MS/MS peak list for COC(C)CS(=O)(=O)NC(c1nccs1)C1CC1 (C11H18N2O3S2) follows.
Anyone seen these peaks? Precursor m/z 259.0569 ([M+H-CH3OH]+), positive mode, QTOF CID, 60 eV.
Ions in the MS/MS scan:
78.034:21 79.044:37 98.008:33 99.014:36[C4H5NS+] 123.015:100[C6H5NS+] 125.010:14 137.028:26[C7H7NS+]
